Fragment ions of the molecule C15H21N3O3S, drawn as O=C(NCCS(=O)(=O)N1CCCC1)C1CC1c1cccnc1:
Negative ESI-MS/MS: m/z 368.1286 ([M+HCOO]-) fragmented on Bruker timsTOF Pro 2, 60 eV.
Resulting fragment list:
63.961:260 64.969:212 78.985:773 134.028:999
CCS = 193.2
